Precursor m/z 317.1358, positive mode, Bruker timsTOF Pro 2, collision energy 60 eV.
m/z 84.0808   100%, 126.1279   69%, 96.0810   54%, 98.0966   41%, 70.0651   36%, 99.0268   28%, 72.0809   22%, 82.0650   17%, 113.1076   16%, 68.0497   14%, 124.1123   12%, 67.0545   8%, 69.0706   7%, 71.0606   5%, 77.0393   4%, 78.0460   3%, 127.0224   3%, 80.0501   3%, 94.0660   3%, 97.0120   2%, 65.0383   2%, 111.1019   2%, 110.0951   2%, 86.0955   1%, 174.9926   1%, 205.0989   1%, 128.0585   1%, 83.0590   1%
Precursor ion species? [M+H]+. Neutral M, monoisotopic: 316.1279. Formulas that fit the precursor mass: C14H21F5S (+0.4 ppm), C14H24N2O2S2 (+1.9 ppm), C13H26ClFO3S (+3.2 ppm), C12H23F3N2S2 (+9.6 ppm); 48 CHNOPSFCl formulas within 10 ppm. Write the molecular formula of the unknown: C14H24N2O2S2. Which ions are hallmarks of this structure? 84.0808 = tetrahydropyridinium (piperidine type). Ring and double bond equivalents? 4. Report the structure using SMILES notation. CCCN1CCC(NS(=O)(=O)c2ccc(CC)s2)CC1. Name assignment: 5-ethyl-N-(1-propylpiperidin-4-yl)thiophene-2-sulfonamide.
